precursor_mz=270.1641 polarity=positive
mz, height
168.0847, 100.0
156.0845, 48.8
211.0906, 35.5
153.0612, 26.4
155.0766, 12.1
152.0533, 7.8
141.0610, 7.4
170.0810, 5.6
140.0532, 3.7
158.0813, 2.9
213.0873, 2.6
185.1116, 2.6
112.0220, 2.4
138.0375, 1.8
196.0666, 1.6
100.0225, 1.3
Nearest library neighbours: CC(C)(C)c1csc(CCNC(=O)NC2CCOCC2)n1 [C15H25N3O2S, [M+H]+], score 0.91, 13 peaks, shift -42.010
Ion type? [M+H]+
Formulas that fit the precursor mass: C10H24FN3O2S (-1.9 ppm), C13H23N3OS (+2.4 ppm), C15H24ClNO (+8.1 ppm), C15H21F2NO (-8.5 ppm), C14H24NO2P (+8.8 ppm); 11 CHNOPSFCl formulas within 10 ppm
What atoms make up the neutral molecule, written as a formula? C13H23N3OS
Peak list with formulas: 211.0906 C10H15N2OS+; 168.0847 C9H14NS+; 156.0845 C8H14NS+
Putative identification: 1-[2-(4-tert-butyl-1,3-thiazol-2-yl)ethyl]-3-(propan-2-yl)urea
Any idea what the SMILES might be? CC(C)NC(=O)NCCc1nc(C(C)(C)C)cs1
Instrument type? Bruker timsTOF Pro 2
Energy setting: 40 eV
Collision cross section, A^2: 165.0
